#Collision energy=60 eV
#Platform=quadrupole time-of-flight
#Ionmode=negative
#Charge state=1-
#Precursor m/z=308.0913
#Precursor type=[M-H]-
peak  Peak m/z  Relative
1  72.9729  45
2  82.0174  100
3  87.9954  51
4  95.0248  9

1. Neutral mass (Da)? 309.0993
2. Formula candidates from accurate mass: C12H24NO2PS2 (-0.1 ppm), C12H16N5O3P (-1.6 ppm), C13H16ClN5O2 (-2.2 ppm), C9H17FN5O4P (-5.3 ppm); 46 CHNOPSFCl formulas within 10 ppm
3. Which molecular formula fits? C13H16ClN5O2
4. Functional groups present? amide; pyrazole; aryl chloride
5. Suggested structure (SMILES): Cn1ncc(Cl)c1C(=O)NC1CCCC1Oc1cn[nH]c1
6. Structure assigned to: 4-chloro-1-methyl-N-[(1S,2R)-2-(1H-pyrazol-4-yloxy)cyclopentyl]-1H-pyrazole-5-carboxamide
